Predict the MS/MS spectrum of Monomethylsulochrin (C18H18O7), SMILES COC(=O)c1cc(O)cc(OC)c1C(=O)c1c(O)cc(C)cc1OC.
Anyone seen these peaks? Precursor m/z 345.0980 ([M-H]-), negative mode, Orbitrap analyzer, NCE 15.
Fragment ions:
high, 30-100%: 181.051 [C9H9O4-] | mid, 5-30%: 313.070 [C17H13O6-],345.096 [C18H17O7-]
